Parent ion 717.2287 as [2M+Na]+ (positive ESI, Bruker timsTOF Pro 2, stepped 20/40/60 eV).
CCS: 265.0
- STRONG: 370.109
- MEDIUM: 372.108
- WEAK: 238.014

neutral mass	347.1191
formula	C18H21NO4S
fragments	370.109 C18H21NNaO4S+, 238.014 C8H9NNaO4S+
smiles	CCc1ccc(C(C)NS(=O)(=O)c2ccc3c(c2)OCCO3)cc1
name	N-[1-(4-ethylphenyl)ethyl]-2,3-dihydro-1,4-benzodioxine-6-sulfonamide
